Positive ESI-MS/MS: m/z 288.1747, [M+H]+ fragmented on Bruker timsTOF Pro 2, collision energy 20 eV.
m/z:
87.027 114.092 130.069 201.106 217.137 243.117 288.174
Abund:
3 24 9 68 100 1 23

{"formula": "C13H25N3O2S", "fragments": "217.137 C10H21N2OS+, 201.106 C9H17N2OS+, 114.092 C6H12NO+", "groups": "tertiary amine; urea; thioether; morpholine", "smiles": "CCNC(=O)N(CCN1CCOCC1)C1CCSC1"}
